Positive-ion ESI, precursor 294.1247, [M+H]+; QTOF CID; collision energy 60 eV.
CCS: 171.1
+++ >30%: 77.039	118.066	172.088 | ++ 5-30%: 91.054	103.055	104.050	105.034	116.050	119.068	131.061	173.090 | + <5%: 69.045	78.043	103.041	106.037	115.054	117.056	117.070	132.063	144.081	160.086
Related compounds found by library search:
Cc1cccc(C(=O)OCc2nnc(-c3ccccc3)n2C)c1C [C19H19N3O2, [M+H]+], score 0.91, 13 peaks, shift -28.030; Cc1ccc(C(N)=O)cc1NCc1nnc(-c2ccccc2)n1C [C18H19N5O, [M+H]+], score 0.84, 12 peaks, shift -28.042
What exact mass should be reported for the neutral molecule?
293.1164
Which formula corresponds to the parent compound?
C17H15N3O2
Report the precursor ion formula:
C17H16N3O2+
Annotate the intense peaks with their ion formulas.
172.088 C10H10N3+; 105.034 C7H5O+; 91.054 C7H7+; 77.039 C6H5+
What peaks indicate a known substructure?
105.034 = benzoyl; 77.039 = phenyl
Common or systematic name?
(4-methyl-5-phenyl-4H-1,2,4-triazol-3-yl)methyl benzoate
Identify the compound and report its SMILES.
Cn1c(COC(=O)c2ccccc2)nnc1-c1ccccc1
